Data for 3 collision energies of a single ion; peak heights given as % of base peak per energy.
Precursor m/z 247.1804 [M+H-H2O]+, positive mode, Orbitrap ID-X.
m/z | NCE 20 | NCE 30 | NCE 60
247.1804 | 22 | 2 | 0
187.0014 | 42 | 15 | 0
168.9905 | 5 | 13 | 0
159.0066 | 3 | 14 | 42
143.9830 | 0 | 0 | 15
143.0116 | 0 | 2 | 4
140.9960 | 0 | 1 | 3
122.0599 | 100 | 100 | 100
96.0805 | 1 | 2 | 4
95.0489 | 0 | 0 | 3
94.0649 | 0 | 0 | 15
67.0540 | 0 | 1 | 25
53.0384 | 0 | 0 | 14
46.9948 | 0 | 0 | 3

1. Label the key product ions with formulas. 122.0599 C7H8NO+, 94.0649 C6H8N+, 67.0540 C5H7+, 53.0384 C4H5+
2. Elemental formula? C15H24N2O2
3. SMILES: Cc1ccc(C(=O)NCC2(O)CCCCCC2)n1C
